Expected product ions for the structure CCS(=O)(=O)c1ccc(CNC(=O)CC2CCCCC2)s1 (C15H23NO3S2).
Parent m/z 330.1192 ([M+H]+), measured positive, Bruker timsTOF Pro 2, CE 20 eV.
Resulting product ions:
97.1018 / 307, 112.0220 / 52, 113.0061 / 241, 125.0965 / 1000, 154.1229 / 58, 189.0044 / 838, 330.1197 / 396
